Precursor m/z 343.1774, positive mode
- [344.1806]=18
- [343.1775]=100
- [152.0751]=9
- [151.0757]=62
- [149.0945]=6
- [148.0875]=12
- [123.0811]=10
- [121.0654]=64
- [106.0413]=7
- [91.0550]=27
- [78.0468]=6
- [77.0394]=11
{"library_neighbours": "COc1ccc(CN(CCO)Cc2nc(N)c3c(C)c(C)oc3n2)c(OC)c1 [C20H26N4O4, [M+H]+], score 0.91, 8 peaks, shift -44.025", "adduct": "[M+H]+", "neutral_mass": "342.1692", "formula": "C18H22N4O3", "precursor_ion": "C18H23N4O3+", "fragments": "151.0757 C9H11O2+; 148.0875 C8H10N3+; 121.0654 C8H9O+; 91.0550 C7H7+; 77.0394 C6H5+", "smiles": "COc1ccc(OC)c(CNC(=O)c2ccnc(N3CCCC3)n2)c1", "name": "N-[(2,5-dimethoxyphenyl)methyl]-2-(pyrrolidin-1-yl)pyrimidine-4-carboxamide", "instrument": "Bruker timsTOF Pro 2", "collision_energy": "20/40/60 eV combined", "ccs": "190.0"}
